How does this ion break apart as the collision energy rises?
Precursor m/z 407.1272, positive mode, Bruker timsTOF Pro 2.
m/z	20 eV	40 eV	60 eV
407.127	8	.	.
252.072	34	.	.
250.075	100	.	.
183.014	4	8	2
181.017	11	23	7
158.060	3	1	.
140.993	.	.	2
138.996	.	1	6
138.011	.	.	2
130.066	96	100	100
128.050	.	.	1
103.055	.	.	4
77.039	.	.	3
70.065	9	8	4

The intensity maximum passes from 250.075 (C12H13ClN3O+) at low energy to 130.066 (C9H8N+) at high energy.
{"adduct": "[M+H]+", "fragments": "250.075 C12H13ClN3O+; 181.017 C8H6ClN2O+; 130.066 C9H8N+", "formula": "C22H19ClN4O2", "name": "N-{[5-(2-chlorophenyl)-1,3,4-oxadiazol-2-yl]methyl}-N-cyclopropyl-2-(1H-indol-3-yl)acetamide", "smiles": "c1ccc(Cl)c(-c2nnc(CN(C(=O)Cc3c[nH]c4ccccc34)C3CC3)o2)c1"}
